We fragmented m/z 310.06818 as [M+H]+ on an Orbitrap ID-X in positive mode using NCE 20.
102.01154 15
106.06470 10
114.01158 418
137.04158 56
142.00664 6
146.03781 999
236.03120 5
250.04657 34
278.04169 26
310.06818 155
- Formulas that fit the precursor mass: C13H15N3O2S2 (+1.1 ppm), C7H12ClF4N5O2 (-2.1 ppm), C12H17ClFNO3S (+2.4 ppm), C12H11N3O7 (+3.9 ppm); 36 CHNOPSFCl formulas within 5 ppm
- Formula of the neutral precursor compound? C13H15N3O2S2
- What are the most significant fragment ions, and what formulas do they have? 250.04657 C11H12N3S2+, 146.03781 C4H8N3OS+, 137.04158 C8H9S+, 114.01158 C3H4N3S+
- What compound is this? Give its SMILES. COCc1nnc(NC(=O)CSc2ccc(C)cc2)s1
